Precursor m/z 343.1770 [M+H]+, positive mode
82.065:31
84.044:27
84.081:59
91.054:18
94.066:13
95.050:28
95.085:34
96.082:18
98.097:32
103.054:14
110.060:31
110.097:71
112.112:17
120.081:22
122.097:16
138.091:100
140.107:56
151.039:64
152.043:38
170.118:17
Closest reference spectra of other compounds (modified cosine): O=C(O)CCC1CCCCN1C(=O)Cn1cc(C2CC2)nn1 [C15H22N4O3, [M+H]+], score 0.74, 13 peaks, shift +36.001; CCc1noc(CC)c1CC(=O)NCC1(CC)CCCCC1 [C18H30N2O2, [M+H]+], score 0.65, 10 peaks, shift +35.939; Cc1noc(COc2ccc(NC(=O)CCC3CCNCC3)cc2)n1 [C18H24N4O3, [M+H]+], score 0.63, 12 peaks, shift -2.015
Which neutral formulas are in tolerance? C9H24FN8O3P (+1.2 ppm), C18H22N4O3 (+1.6 ppm), C15H29ClF2N2S (-3.2 ppm), C14H26F3N2O2P (+3.9 ppm); 49 CHNOPSFCl formulas within 10 ppm
Deduce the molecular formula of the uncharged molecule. C18H22N4O3
Peak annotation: 151.039 C8H7O3+; 140.107 C8H14NO+; 138.091 C8H12NO+; 110.097 C7H12N+; 98.097 C6H12N+; 95.085 C7H11+; 84.081 C5H10N+; 82.065 C5H8N+
What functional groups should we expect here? carboxylic acid; amide; benzene ring; piperidine
Can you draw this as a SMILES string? O=C(O)CCC1CCCCN1C(=O)Cn1cc(-c2ccccc2)nn1
Instrument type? Bruker timsTOF Pro 2
Which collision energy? 60 eV
Collision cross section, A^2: 184.1
